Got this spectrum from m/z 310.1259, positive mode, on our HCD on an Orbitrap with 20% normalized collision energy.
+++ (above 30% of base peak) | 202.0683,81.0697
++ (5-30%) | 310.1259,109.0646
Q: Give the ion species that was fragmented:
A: [M+H-H2O]+
Q: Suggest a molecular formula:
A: C19H21NO2S
Q: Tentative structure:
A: O=C(NCC(O)c1ccc(-c2cccs2)cc1)C1CC=CCC1
